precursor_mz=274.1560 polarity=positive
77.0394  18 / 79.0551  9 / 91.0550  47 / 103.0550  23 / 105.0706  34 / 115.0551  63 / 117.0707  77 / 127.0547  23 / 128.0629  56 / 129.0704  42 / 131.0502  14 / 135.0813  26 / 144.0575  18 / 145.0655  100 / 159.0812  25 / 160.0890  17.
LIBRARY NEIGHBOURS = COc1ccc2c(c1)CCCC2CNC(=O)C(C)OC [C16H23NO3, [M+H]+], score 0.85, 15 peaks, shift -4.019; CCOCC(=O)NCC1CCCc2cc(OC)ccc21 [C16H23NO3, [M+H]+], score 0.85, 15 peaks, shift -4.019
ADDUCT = [M+H]+
CANDIDATE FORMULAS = C10H22F3N3S (+0.3 ppm), C8H19N9S (+1.1 ppm), C13H24NO3P (-2.4 ppm), C14H24ClNO2 (-3.1 ppm), C15H19N3O2 (+3.6 ppm); 14 CHNOPSFCl formulas within 10 ppm
FORMULA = C15H19N3O2
DIAGNOSTIC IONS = 91.0550 = benzyl/tropylium, 77.0394 = phenyl
SMILES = COc1ccc(C2CCCN2c2nnc(C)o2)cc1C
INSTRUMENT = Bruker timsTOF Pro 2
COLLISION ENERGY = 60 eV
CCS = 163.7
